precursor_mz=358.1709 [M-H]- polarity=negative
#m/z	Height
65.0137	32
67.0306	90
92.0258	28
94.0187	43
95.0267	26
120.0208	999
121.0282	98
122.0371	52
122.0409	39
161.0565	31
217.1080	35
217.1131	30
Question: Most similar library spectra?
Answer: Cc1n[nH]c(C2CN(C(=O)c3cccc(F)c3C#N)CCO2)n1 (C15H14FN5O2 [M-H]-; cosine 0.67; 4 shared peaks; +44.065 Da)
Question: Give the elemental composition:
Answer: C18H25N5OS
Question: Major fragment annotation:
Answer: 121.0282 C5H3N3O-; 120.0208 C5H2N3O-; 67.0306 C3H3N2-
Question: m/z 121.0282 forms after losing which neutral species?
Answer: C13H21N2S
Question: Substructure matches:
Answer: amide, tertiary amine, piperidine, pyrazole, thiazole
Question: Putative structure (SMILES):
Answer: CCCc1nc(CN2CCC3(CC2)CC3NC(=O)c2cc[nH]n2)cs1
Question: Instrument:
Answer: Bruker timsTOF Pro 2
Question: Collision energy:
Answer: 60 eV
Question: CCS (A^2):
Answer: 204.7
